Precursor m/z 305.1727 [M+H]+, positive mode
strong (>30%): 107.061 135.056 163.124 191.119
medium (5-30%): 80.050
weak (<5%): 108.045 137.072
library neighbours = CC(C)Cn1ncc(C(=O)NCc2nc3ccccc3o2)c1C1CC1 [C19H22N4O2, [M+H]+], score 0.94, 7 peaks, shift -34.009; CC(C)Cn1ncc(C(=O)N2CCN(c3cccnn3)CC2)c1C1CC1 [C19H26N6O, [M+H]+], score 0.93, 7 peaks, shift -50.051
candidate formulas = C14H20N6O2 (+2.1 ppm), C14H28N2OS2 (+3.7 ppm), C14H22F6 (+9.4 ppm); 23 CHNOPSFCl formulas within 10 ppm
formula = C14H20N6O2
precursor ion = C14H21N6O2+
fragments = 191.119 C11H15N2O+, 163.124 C10H15N2+, 135.056 C7H7N2O+, 107.061 C6H7N2+
smiles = n1cc(C(=O)Nc2n[nH]c(OC)n2)c(C2CC2)n1CC(C)C
instrument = Bruker timsTOF Pro 2
collision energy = 40 eV
ccs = 175.7
